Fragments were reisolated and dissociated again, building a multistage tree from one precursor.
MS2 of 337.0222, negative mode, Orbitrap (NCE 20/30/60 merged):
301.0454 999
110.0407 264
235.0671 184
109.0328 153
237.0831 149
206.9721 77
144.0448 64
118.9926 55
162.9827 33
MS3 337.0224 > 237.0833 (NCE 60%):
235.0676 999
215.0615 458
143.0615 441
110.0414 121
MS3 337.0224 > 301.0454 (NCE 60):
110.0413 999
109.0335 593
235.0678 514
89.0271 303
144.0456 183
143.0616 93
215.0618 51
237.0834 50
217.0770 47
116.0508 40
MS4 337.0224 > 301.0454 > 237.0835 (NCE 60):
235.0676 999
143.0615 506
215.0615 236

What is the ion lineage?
C15H11ClFN2O2S- -(ClH)-> C15H10FN2O2S-
{"adduct": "[M+Cl]-", "formula": "C15H11FN2O2S", "smiles": "O=S(=O)(Nc1cccc(F)c1)c1ccc2ncccc2c1", "name": "N-(3-fluorophenyl)quinoline-6-sulfonamide"}
